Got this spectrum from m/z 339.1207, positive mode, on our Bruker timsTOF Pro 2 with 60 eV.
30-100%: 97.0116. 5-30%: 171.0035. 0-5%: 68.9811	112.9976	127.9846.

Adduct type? [M+H]+. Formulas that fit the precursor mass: C13H15FN6O4 (-1.4 ppm), C16H22N2O2S2 (+3.4 ppm), C11H20F2N6S2 (-7.3 ppm), C18H23ClO2S (+8.0 ppm); 79 CHNOPSFCl formulas within 10 ppm. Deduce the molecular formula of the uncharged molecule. C16H22N2O2S2. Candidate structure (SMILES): CC(C)(C)NS(=O)(=O)c1ccccc1CNCc1cccs1.
